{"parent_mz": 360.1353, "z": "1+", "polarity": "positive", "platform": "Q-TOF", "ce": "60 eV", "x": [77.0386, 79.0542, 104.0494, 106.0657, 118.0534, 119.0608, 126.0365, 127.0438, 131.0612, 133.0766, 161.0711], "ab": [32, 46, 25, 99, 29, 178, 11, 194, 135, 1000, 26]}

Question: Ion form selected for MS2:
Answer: [M+H]+
Question: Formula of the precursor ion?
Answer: C18H19FN3O4+
Question: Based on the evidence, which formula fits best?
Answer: C18H18FN3O4
Question: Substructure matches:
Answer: carboxylic acid; amide; benzene ring; pyrimidine; aryl fluoride
Question: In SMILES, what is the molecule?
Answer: CC(Oc1ccc(NC(=O)C2CCc3ncncc3C2)cc1F)C(=O)O
